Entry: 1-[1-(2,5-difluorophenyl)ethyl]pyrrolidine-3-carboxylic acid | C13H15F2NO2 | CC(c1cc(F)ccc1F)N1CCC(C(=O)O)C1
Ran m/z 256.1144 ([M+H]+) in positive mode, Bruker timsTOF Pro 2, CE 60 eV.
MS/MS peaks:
#m/z|height|label
70.065|4|C4H8N+
74.015|9|C6H2+
75.023|47|C6H3+
95.029|18|C6H4F+
101.039|100|C8H5+
121.045|15|C8H6F+
141.051|3|C8H7F2+
